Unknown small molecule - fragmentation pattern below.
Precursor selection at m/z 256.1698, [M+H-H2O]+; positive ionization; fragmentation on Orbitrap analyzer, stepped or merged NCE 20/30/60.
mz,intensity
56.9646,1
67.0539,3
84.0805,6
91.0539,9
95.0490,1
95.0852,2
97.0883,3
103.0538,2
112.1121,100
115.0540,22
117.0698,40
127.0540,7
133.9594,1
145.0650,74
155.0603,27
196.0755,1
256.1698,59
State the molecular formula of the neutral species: C17H23NO2
What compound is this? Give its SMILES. CC(C)(O)C1CCCN1C(=O)C1CC1c1ccccc1
